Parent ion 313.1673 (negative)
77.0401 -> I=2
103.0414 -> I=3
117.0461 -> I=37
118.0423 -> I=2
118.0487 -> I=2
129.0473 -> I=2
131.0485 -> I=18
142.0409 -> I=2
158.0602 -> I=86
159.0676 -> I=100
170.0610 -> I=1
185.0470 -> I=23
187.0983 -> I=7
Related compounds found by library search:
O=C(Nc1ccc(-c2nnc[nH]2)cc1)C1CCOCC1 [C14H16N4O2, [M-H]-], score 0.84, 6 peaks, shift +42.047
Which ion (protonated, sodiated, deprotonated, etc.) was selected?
[M-H]-
Chemical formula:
C17H22N4O2
Deduced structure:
CCn1cnnc1-c1cccc(NC(=O)CCC2CCCO2)c1
Which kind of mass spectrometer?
Bruker timsTOF Pro 2
Energy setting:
60 eV
Collision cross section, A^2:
180.9
